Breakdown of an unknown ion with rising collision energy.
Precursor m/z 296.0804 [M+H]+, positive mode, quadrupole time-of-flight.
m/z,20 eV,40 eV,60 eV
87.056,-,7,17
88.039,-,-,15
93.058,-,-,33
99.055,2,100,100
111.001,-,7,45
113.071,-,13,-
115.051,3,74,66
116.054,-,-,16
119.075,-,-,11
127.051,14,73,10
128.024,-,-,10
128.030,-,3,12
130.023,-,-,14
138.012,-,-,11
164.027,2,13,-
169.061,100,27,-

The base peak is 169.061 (C7H9N2O3+) when the collision energy is low and 99.055 (C4H7N2O+) when it is high.
1. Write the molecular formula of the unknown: C13H14ClN3O3
2. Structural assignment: CN1CC(=O)N(CCC(=O)Nc2cccc(Cl)c2)C1=O
3. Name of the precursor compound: N-(3-chlorophenyl)-3-(3-methyl-2,5-dioxoimidazolidin-1-yl)propanamide
